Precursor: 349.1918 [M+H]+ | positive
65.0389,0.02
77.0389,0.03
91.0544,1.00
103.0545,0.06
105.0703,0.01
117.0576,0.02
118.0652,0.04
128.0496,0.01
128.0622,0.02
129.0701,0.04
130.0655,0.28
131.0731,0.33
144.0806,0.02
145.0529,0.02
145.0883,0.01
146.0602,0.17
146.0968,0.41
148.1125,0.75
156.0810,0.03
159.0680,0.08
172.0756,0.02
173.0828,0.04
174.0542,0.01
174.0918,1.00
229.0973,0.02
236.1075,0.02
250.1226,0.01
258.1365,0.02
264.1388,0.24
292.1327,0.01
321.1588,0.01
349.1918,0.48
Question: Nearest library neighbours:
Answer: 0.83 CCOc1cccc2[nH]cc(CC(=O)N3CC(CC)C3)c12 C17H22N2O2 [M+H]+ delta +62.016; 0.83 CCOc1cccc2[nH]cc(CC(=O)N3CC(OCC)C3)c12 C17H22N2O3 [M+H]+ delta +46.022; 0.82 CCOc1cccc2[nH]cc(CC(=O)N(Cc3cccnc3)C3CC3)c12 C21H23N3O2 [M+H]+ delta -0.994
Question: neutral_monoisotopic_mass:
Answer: 348.1838
Question: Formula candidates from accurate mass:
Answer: C16H30Cl2N4 (-0.7 ppm), C22H24N2O2 (+2.1 ppm), C15H21FN8O (+6.6 ppm); 41 CHNOPSFCl formulas within 10 ppm
Question: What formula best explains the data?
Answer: C22H24N2O2
Question: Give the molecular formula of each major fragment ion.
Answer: 174.0918 C11H12NO+, 148.1125 C10H14N+, 91.0544 C7H7+
Question: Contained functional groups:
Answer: amide, benzene ring, indole
Question: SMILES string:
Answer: CCOc1cccc2[nH]cc(CC(=O)N(Cc3ccccc3)C3CC3)c12
Question: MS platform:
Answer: Bruker timsTOF Pro 2
Question: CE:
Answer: stepped 20/40/60 eV
Question: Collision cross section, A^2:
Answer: 181.3
